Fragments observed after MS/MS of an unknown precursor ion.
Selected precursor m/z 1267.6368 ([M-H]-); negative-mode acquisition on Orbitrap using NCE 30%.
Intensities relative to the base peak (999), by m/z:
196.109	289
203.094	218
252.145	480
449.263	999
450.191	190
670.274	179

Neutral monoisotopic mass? 1268.6414. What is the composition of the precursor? C59H83N18O14-. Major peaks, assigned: 203.094 C10H11N4O-. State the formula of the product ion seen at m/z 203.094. C10H11N4O-. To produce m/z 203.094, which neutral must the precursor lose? C49H72N14O13. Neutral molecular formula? C59H84N18O14. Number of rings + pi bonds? 27. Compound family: Organic acids and derivatives > Carboxylic acids and derivatives > Amino acids, peptides, and analogues. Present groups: amide; lactam; phenol; alcohol; urea; guanidine; benzene ring. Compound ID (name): goserelin. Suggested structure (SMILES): CC(C)CC(NC(=O)C(COC(C)(C)C)NC(=O)C(Cc1ccc(O)cc1)NC(=O)C(CO)NC(=O)C(Cc1c[nH]c2ccccc12)NC(=O)C(Cc1cnc[nH]1)NC(=O)C1CCC(=O)N1)C(=O)NC(CCCN=C(N)N)C(=O)N1CCCC1C(=O)NNC(N)=O.
